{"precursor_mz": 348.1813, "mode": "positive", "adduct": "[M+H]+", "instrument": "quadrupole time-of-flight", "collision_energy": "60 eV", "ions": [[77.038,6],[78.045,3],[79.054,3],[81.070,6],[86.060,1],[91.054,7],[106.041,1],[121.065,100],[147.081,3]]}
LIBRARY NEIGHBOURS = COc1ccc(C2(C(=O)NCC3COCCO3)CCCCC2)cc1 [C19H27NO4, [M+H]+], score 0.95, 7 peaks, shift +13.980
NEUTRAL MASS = 347.1733
FORMULA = C19H25NO5
FRAGMENTS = 147.081 C10H11O+; 121.065 C8H9O+; 91.054 C7H7+; 81.070 C6H9+; 77.038 C6H5+
GROUPS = carboxylic acid, amide, methoxy, benzene ring, morpholine
SMILES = O=C(N1CCOC(C(=O)O)C1)C1(c2ccc(OC)cc2)CCCCC1
